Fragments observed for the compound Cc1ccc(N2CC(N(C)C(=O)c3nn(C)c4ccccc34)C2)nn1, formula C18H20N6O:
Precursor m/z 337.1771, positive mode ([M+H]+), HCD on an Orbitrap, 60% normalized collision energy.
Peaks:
66.034 2
80.049 7
93.045 9
94.065 4
95.060 5
104.049 3
107.060 5
108.068 2
120.068 3
121.076 11
122.071 6
131.060 3
133.063 5
138.066 3
145.076 6
147.079 3
148.087 100
159.055 41
172.087 6
177.066 8
